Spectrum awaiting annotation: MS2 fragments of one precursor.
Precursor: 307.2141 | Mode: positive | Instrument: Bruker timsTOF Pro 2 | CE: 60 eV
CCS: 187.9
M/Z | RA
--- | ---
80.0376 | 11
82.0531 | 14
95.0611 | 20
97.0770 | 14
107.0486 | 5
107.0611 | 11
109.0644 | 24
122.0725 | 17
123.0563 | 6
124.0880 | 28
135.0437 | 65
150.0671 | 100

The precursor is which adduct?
[M+H]+
Neutral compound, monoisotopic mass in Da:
306.2056
For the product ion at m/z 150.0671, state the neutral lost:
C9H19NO
Molecular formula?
C16H26N4O2
Which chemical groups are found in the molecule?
urea, pyrimidine
Structure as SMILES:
CCc1ncc(NC(=O)NCC2CC(C)(C)OC2(C)C)cn1
